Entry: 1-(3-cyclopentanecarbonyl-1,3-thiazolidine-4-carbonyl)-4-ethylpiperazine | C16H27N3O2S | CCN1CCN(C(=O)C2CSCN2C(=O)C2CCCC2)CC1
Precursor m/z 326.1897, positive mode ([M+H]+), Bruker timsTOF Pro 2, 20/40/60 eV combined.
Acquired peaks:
intense (30-100%): 69.0702 [C5H9+],88.0218 [C3H6NS+],97.0655 [C6H9O+],115.1236 [C6H15N2+],184.0797 [C9H14NOS+],212.0743 [C10H14NO2S+],326.1896 [C16H28N3O2S+]
moderate (5-30%): 90.0378 [C3H8NS+],113.1080 [C6H13N2+],186.0824 [C8H14N2OS+],230.1318 [C10H20N3OS+]
faint (0-5%): 84.0677 [C4H8N2+],111.0925 [C6H11N2+],127.1235 [C7H15N2+],166.1108 [C9H14N2O+],199.0911 [C9H15N2OS+],214.0703,308.1784 [C16H26N3OS+]
CCS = 174.3
